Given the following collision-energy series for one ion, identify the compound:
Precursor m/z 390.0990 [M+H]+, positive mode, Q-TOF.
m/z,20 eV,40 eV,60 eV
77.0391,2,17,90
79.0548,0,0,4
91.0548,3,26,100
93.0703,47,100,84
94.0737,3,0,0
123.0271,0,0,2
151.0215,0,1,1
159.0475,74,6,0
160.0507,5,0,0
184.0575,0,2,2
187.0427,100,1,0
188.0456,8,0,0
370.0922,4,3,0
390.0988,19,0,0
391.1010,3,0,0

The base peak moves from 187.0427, C8H11O3S+, at the lowest energy to 91.0548, C7H7+, at the highest.
- Exercise: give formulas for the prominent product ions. 187.0427 C8H11O3S+; 159.0475 C7H11O2S+; 93.0703 C7H9+; 91.0548 C7H7+; 77.0391 C6H5+
- MolecularFormula: C17H18F3NO4S
- Structural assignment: O=C(C1CC12CCS(=O)(=O)CC2)N1CCOc2ccc(C(F)(F)F)cc21
